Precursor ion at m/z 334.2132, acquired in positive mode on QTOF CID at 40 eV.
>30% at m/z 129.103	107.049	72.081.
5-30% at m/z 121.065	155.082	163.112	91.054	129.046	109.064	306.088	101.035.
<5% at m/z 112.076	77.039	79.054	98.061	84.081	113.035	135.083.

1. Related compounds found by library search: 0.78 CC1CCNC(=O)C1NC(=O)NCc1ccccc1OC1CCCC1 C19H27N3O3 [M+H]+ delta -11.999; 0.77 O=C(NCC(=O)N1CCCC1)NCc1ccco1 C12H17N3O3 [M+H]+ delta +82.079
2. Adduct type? [M+H]+
3. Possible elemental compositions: C18H27N3O3 (+2.0 ppm), C11H24FN9O2 (+6.7 ppm), C16H26F3N3O (+9.4 ppm); 17 CHNOPSFCl formulas within 10 ppm
4. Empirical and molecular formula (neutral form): C18H27N3O3
5. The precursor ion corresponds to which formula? C18H28N3O3+
6. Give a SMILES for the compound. CC(C)COc1ccccc1CNC(=O)NCC(=O)N1CCCC1
